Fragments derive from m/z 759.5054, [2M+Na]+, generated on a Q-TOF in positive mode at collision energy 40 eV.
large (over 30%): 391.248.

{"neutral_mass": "368.2576", "formula": "C22H32N4O", "fragments": "391.248 C22H32N4NaO+"}
